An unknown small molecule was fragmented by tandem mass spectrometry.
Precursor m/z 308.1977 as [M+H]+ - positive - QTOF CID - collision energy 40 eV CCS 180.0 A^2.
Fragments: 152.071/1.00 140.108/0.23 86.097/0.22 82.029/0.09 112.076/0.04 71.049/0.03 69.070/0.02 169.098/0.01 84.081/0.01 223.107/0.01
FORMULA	C16H25N3O3
SMILES	Cc1noc(C(C)C)c1C(=O)NCCC(=O)N1CCCCC1
NAME	3-methyl-N-[3-oxo-3-(piperidin-1-yl)propyl]-5-(propan-2-yl)-1,2-oxazole-4-carboxamide
